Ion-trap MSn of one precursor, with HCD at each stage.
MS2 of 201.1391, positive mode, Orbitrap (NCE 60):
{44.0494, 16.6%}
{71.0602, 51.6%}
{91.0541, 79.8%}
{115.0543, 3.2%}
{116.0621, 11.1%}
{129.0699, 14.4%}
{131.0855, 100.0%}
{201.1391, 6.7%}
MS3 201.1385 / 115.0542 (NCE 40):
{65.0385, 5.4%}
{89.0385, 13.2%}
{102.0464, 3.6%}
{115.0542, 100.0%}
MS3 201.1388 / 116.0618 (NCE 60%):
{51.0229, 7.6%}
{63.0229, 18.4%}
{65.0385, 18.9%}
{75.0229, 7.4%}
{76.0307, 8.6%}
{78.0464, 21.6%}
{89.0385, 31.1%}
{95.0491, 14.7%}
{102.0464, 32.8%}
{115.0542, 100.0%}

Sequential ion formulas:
C13H17N2+, minus C4H10N2 gives C9H7+
C13H17N2+, minus C4H9N2 gives C9H8+
Give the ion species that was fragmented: [M+H]+
Which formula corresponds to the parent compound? C13H16N2
Chemical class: Benzenoids / Tetralins
Give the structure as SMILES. C1(C2=NCCN2)CCCc2ccccc21
Name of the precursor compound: Lopac-T-4264
